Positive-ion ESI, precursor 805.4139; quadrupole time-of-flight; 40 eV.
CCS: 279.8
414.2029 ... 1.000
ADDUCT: [2M+Na]+
FORMULA: C21H25N7O
